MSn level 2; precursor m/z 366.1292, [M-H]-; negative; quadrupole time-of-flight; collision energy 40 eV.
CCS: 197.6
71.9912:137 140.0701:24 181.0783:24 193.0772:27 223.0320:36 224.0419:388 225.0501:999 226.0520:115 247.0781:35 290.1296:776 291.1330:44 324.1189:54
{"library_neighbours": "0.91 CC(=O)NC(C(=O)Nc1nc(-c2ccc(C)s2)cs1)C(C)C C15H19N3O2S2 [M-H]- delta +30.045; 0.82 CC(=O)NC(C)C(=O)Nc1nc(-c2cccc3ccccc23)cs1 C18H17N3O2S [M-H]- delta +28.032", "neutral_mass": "367.1354", "formula": "C20H21N3O2S", "fragments": "324.1189 C18H18N3OS-; 225.0501 C13H9N2S-; 224.0419 C13H8N2S-", "name": "2-acetamido-3-methyl-N-[4-(naphthalen-2-yl)-1,3-thiazol-2-yl]butanamide", "smiles": "CC(=O)NC(C(=O)Nc1nc(-c2ccc3ccccc3c2)cs1)C(C)C"}
